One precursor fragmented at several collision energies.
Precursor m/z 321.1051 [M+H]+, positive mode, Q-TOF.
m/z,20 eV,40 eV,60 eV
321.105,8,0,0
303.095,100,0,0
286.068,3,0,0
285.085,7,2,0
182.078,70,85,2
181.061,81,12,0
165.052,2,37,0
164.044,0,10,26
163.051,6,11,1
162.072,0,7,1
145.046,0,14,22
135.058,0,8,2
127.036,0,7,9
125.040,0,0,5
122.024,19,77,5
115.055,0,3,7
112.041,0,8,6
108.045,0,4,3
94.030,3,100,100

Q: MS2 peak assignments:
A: 303.095 C16H13F2N2O2+; 182.078 C10H10F2N+; 181.061 C8H9N2O3+; 165.052 C10H7F2+; 164.044 C10H6F2+
Q: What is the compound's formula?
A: C16H14F2N2O3
Q: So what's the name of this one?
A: 2-[2-(2,5-difluorophenyl)-4-hydroxypyrrolidine-1-carbonyl]pyridin-3-ol
Q: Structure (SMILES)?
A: O=C(c1ncccc1O)N1CC(O)CC1c1cc(F)ccc1F
